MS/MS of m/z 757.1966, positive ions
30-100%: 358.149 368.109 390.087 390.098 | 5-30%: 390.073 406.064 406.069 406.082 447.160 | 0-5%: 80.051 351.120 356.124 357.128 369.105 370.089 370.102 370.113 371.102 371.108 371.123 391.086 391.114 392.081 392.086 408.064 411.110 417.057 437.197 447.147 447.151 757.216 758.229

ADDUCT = [2M+Na]+
NEUTRAL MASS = 367.1024
FORMULA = C16H21N3O3S2
FRAGMENTS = 80.051 C5H6N+
GROUPS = amide; sulfonamide; piperidine; thiophene
SMILES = CC1CCN(S(=O)(=O)c2ccc(C(=O)NCc3ccc[nH]3)s2)CC1
NAME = 5-[(4-methylpiperidin-1-yl)sulfonyl]-N-[(1H-pyrrol-2-yl)methyl]thiophene-2-carboxamide
INSTRUMENT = Bruker timsTOF Pro 2
COLLISION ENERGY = 20 eV
CCS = 260.9
